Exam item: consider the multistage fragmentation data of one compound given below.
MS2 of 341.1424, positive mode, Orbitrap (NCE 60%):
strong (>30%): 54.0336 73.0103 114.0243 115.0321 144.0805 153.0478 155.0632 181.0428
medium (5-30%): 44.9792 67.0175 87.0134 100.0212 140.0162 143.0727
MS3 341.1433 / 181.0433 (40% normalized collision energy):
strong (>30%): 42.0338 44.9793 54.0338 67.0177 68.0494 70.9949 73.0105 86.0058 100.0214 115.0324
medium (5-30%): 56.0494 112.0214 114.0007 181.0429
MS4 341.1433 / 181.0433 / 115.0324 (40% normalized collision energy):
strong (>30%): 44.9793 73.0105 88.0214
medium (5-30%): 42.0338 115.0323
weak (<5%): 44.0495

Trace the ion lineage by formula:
C18H21N4OS+, minus C10H12N2 gives C8H9N2OS+, minus C4H2O gives C4H7N2S+
{"adduct": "[M+H]+", "formula": "C18H20N4OS", "class": "Organoheterocyclic compounds > Indoles and derivatives > Indoles", "smiles": "Cc1nc(NC2CC2)sc1C(=O)NCCc1c[nH]c2ccccc12"}
